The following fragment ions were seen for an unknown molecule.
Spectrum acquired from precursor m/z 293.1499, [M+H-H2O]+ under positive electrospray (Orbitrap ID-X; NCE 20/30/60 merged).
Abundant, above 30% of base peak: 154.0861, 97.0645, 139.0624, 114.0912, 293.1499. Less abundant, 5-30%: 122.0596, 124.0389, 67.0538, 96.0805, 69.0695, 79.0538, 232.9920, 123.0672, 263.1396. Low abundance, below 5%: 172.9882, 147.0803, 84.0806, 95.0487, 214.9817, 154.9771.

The [M+H-H2O]+ assignment implies a neutral mass of 293.1499 + 17.0033 = 310.1532 Da.
Considering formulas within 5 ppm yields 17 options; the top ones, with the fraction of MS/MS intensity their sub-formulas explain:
C15H22N2O5 +1.0 ppm, 95%
C12H23FN2O6 -2.7 ppm, 84%
C10H23ClN6O3 +3.8 ppm, 83%
C9H23N6O4P +4.3 ppm, 93%
Equal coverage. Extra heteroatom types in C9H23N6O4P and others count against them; C15H22N2O5 stands (+1.0 ppm, RDBE 6).
Fragment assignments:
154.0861 C8H12NO2+, loss of C7H9NO2
139.0624 C7H9NO2+, loss of C8H12NO2
122.0596 C7H8NO+, loss of C8H13NO3
114.0912 C6H12NO+, loss of C9H9NO3
97.0645 C6H9O+, loss of C9H12N2O3
Formula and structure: C15H22N2O5; COc1ccc(NC(=O)NCC2(O)CCOCC2)c(OC)c1
